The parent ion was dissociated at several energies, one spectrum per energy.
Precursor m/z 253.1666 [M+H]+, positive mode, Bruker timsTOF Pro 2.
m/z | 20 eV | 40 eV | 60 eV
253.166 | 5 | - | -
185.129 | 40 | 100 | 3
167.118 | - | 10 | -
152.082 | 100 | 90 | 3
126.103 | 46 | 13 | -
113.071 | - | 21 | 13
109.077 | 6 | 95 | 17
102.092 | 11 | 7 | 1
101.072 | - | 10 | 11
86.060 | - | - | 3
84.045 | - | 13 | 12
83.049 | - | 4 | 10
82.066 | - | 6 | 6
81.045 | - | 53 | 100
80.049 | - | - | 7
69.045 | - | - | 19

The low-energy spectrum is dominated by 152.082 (C7H10N3O+), the high-energy spectrum by 81.045 (C4H5N2+).
MS2 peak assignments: 185.129 C9H17N2O2+, 167.118 C9H15N2O+, 152.082 C7H10N3O+, 126.103 C6H12N3+, 113.071 C5H9N2O+, 109.077 C6H9N2+, 102.092 C5H12NO+, 101.072 C4H9N2O+. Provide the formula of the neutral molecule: C12H20N4O2. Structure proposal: CC(Cn1cccn1)NC(=O)NCC1CCOC1.
